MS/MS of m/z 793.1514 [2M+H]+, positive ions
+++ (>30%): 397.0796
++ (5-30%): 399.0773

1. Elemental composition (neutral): C19H16N4O2S2
2. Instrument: Bruker timsTOF Pro 2
3. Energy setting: 20 eV
4. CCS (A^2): 262.8
